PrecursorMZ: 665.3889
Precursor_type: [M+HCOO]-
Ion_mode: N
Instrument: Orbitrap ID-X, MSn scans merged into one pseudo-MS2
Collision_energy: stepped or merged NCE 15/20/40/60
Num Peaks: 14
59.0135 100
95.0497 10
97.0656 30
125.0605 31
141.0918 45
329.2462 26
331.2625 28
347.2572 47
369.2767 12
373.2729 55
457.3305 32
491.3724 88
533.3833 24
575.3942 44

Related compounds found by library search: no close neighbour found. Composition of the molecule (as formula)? C35H56O9. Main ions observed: 491.3724 C30H51O5-, 373.2729 C24H37O3-, 347.2572 C22H35O3-, 141.0918 C8H13O2-, 59.0135 C2H3O2-. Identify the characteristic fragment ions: 59.0135 = acetate or sugar cross-ring ion. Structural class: Prenol lipids / Triterpenoids. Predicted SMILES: C=C(C)C(O)CCC(C)(O)C1(O)CCC2(C)C1C(OC(C)=O)CC1C3(C)CCC(OC(=O)CC(=O)O)C(C)(C)C3CCC12C.
